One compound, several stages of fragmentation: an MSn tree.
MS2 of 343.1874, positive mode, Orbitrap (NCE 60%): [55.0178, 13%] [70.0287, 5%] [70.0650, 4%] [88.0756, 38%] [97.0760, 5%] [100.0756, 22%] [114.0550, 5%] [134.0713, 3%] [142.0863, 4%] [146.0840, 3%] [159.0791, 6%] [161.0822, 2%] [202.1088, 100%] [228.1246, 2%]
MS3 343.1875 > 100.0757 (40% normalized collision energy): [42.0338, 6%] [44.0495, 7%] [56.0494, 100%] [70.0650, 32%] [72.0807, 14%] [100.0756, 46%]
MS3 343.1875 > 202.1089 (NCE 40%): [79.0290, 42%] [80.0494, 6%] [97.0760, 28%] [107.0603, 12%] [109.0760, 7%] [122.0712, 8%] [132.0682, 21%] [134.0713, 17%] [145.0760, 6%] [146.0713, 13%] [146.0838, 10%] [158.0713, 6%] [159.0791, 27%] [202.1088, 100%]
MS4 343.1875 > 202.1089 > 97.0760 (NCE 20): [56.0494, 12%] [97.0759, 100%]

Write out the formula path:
C17H23N6O2+ -(C12H13N5O)-> C5H10NO+
C17H23N6O2+ -(C7H11NO2)-> C10H12N5+ -(C5H3N3)-> C5H9N2+
{"adduct": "[M+H]+", "formula": "C17H22N6O2", "smiles": "n1cnc(-n2nc(C)cc2C)cc1N1CC(C(=O)N2CCOCC2)C1"}
